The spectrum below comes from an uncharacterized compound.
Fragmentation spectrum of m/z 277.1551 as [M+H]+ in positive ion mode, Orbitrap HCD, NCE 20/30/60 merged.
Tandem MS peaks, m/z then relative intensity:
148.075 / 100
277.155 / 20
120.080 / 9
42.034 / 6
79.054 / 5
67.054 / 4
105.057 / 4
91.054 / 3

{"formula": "C15H20N2O3", "smiles": "C1CC(C(=O)O)CCN1C(=O)c1ccc(N(C)C)cc1"}
